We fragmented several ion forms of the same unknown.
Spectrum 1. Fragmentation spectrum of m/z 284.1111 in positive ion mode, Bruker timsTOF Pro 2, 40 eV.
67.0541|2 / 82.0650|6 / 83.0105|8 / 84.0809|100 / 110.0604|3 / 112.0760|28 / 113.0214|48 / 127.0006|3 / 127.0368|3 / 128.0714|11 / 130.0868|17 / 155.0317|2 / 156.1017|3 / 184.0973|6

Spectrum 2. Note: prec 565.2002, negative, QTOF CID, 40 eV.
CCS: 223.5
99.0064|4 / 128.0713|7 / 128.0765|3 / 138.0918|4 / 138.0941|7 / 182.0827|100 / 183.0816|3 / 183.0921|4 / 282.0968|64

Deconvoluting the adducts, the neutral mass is 283.1038 from 284.1111 as [M+H]+; 283.1037 from 565.2002 as [2M-H]-.
- Chemical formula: C11H16F3NO4
- Note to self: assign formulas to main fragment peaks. from the [2M-H]- precursor, 182.0827 C9H12NO3-; 138.0918 C8H12NO-; 128.0713 C6H10NO2-; 99.0064 C2H2F3O-
- Molecular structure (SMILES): CC1(C(=O)O)CCN(C(=O)CCOCC(F)(F)F)C1
